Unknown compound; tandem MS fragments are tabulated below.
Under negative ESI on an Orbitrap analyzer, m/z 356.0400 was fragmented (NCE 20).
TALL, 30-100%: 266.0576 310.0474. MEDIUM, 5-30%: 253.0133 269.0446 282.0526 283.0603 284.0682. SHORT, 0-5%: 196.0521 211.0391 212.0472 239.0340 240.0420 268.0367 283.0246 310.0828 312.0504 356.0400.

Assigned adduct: [M-H]-. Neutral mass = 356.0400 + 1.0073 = 357.0473 Da.
Accurate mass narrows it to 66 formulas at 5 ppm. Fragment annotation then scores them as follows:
C13H15F4NO2S2 -2.1 ppm, 55%
C15H13F2NO5S -2.7 ppm, 87%
C9H12F5NO8 -2.9 ppm, 88%
C17H11NO8 -3.3 ppm, 90%
Coverage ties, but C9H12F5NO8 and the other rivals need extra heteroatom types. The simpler C17H11NO8 is right (-3.3 ppm; RDBE 13).
Main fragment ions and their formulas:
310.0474 C17H10O6-, loss of a nitro radical (NO2)
282.0526 C16H10O5-, loss of CNO3
269.0446 C15H9O5-, loss of C2HNO3
266.0576 C16H10O4-, loss of CNO4
Compound: Aristolochic acid d. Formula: C17H11NO8. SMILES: COc1cc(O)cc2c1cc([N+](=O)[O-])c1c(C(=O)O)cc3c(c12)OCO3.
Compound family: Phenanthrenes and derivatives
